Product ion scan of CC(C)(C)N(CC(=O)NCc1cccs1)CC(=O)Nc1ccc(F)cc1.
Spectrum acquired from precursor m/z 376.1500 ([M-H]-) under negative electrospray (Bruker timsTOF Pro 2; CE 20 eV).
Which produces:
+++ (30-100%): 376.150 [C19H23FN3O2S-], 265.102 [C13H17N2O2S-], 208.032, 110.041 [C6H5FN-]. ++ (5-30%): 207.023 [C9H7N2O2S-]. + (0-5%): 247.091 [C13H15N2OS-], 237.107 [C12H17N2OS-], 126.092 [C7H12NO-], 111.020.
Collision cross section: 190.3
